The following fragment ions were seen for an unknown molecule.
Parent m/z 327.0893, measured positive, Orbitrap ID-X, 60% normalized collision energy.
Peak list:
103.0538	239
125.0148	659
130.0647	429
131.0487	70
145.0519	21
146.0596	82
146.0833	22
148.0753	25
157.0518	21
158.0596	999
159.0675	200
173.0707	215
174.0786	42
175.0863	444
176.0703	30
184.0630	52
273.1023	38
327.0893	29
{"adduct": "[M+H]+", "formula": "C18H15ClN2O2", "smiles": "O=C(Cc1ccccc1Cl)NCc1cncc(-c2ccco2)c1"}
